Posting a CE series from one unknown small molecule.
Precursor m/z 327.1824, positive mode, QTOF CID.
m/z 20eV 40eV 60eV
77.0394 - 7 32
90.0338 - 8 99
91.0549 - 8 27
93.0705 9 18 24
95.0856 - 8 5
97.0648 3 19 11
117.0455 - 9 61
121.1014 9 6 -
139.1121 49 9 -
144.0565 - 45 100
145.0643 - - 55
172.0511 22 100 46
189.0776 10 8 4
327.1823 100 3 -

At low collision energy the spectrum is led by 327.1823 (C18H23N4O2+); at high energy, 144.0565 (C8H6N3+) takes over.
Q: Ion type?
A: [M+H]+
Q: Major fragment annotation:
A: 189.0776 C9H9N4O+, 172.0511 C9H6N3O+, 144.0565 C8H6N3+, 139.1121 C9H15O+, 97.0648 C6H9O+, 93.0705 C7H9+, 91.0549 C7H7+, 90.0338 C6H4N+
Q: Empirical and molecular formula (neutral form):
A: C18H22N4O2
Q: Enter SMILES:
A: CC1(C)C(NC(=O)c2cccc(-n3cncn3)c2)C2CCCOC21
